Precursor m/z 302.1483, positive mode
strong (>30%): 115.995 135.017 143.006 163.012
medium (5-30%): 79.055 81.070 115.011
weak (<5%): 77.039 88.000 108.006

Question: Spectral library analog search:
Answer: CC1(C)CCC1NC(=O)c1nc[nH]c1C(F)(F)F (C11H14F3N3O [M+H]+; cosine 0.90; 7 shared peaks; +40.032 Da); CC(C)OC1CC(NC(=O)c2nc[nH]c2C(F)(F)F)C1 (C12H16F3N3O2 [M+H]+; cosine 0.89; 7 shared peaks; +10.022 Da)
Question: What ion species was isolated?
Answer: [M+H]+
Question: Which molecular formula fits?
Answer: C14H18F3N3O
Question: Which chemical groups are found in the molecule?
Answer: amide; imidazole; trifluoromethyl
Question: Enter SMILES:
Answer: CC(C)C1N(C(=O)c2nc[nH]c2C(F)(F)F)CC12CCC2
Question: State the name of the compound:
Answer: 1-(propan-2-yl)-2-[5-(trifluoromethyl)-1H-imidazole-4-carbonyl]-2-azaspiro[3.3]heptane
Question: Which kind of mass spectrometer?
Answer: Bruker timsTOF Pro 2
Question: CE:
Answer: 60 eV
Question: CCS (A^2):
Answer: 160.4
